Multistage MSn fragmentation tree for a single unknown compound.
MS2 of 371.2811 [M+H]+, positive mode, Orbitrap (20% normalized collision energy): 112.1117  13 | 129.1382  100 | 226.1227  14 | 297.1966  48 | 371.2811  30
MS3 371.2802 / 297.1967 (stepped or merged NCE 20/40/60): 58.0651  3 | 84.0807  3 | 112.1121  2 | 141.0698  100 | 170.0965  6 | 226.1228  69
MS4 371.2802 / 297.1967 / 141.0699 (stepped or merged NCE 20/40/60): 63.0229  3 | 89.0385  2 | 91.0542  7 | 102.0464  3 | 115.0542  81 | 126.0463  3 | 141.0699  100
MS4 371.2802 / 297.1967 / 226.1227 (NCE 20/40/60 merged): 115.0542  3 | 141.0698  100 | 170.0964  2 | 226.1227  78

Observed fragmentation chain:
C22H35N4O+, minus C3H10N2 gives C19H25N2O+, minus C8H16N2O gives C11H9+
C22H35N4O+, minus C3H10N2 gives C19H25N2O+, minus C4H9N gives C15H16NO+
Deduce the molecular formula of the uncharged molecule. C22H34N4O. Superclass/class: Naphthalenes. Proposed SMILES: NCCCNCCCCNCCCNC(=O)Cc1cccc2ccccc12. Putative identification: Naspm.
